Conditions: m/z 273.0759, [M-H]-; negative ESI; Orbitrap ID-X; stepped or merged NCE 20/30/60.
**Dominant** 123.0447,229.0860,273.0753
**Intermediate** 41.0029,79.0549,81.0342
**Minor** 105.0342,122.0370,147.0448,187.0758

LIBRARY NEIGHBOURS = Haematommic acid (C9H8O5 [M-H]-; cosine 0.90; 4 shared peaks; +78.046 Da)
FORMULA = C15H14O5
NEUTRAL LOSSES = CO2 (carbon dioxide) to 229.0860
CLASS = Benzene and substituted derivatives / Diphenylethers
NP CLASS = Shikimates and Phenylpropanoids / Phenolic acids (C6-C1) / Simple phenolic acids
SMILES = Cc1cc(O)cc(Oc2cc(C)c(C(=O)O)c(O)c2)c1
NAME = 10-deoxygerfelin
REPORTED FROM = Aspergillus fumigatus
